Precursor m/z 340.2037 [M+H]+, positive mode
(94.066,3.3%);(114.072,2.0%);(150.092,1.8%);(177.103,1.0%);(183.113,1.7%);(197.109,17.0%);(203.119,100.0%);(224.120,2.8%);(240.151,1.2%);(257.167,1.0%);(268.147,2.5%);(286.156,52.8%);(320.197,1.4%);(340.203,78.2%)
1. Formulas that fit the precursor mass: C17H26FN3O3 (+1.8 ppm), C17H26F5N (-6.2 ppm), C15H25F4N3O (+9.0 ppm); 28 CHNOPSFCl formulas within 10 ppm
2. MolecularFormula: C17H26FN3O3
3. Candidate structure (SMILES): Cc1cc(CN2CC(F)CC2CNC(=O)C(C)OCC2CC2)on1
4. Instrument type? Bruker timsTOF Pro 2
5. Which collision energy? 20 eV
6. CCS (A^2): 183.3
